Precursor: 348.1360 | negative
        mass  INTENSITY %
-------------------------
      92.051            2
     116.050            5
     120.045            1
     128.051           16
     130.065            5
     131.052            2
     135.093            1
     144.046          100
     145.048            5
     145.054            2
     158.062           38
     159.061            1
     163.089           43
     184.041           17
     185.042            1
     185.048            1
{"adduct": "[M-H]-", "neutral_mass": "349.1426", "formula": "C20H19N3O3", "rdbe": "13", "smiles": "CN(C)C(=O)c1cccc(NC(=O)Cn2c(=O)ccc3ccccc32)c1", "name": "N,N-dimethyl-3-[2-(2-oxo-1,2-dihydroquinolin-1-yl)acetamido]benzamide", "instrument": "Bruker timsTOF Pro 2", "collision_energy": "40 eV", "ccs": "188.1"}
